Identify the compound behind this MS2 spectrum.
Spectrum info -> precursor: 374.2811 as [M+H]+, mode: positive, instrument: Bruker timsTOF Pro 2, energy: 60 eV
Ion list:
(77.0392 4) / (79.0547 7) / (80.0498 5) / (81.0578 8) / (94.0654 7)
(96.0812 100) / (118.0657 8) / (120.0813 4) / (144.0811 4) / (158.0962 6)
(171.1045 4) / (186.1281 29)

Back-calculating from [M+H]+, 374.2811 - 1.0073 yields a neutral mass of 373.2738 Da.
Formula: C22H35N3O2, +2.4 ppm, RDBE 7 (one of 15 candidates at 10 ppm).
Diagnostic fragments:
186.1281 C13H16N+, loss of C9H20N2O2
118.0657 C8H8N+, loss of C14H28N2O2
96.0812 C6H10N+, loss of C16H26N2O2
81.0578 C5H7N+, loss of C17H29N2O2
79.0547 C6H7+, loss of C16H29N3O2
Bond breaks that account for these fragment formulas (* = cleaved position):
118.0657 *CNc1ccccc1C*
96.0812 *CC1CCN(*)CC1
81.0578 *C1CCN(*)CC1
79.0547 *c1ccccc1*
Identified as c1ccc(NCC2CCN(C(=O)CC(C)C)CC2)c(CN2CCOCC2)c1 (molecular formula C22H35N3O2).
